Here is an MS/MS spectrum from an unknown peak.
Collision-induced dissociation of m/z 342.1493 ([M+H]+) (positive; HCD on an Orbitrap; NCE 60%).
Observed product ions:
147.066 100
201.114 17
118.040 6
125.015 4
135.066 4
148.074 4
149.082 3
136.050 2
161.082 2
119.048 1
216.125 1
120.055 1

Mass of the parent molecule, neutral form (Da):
341.1407
What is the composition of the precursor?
C18H21ClN5+
Formula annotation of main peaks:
201.114 C11H13N4+; 148.074 C7H8N4+; 147.066 C7H7N4+; 135.066 C6H7N4+; 125.015 C7H6Cl+; 118.040 C6H4N3+
Composition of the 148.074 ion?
C7H8N4+
Neutral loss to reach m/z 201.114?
C7H8ClN
Substructure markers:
125.015 = chlorobenzyl
What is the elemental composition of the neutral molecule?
C18H20ClN5
How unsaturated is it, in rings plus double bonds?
11
Class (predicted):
Benzylpiperidines
Which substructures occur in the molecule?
primary amine, benzene ring, piperidine, pyrimidine, aryl chloride
Molecular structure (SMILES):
NC1(Cc2ccc(Cl)cc2)CCN(c2ncnc3[nH]ccc23)CC1
